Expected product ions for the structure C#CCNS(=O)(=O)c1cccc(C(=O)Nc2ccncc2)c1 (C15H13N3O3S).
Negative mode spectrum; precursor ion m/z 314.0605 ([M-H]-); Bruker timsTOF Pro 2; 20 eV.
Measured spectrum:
93.046:182[C5H5N2-] 196.064:119[C12H8N2O-] 197.073:324[C12H9N2O-] 222.068:186 224.083:213 261.035:202[C12H9N2O3S-] 288.045:999[C13H10N3O3S-] 314.061:212[C15H12N3O3S-]
CCS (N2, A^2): 173.2
